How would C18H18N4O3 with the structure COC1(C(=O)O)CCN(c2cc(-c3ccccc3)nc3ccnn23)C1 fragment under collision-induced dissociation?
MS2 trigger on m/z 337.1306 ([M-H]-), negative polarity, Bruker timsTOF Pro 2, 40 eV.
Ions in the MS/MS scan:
- Dominant [over 30%]: 209.084
- Intermediate [5 to 30%]: 293.141,221.083,235.099,82.041
- Minor [up to 5%]: 194.072,232.088,180.069,208.087,264.114
Ion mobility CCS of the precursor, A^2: 189.0
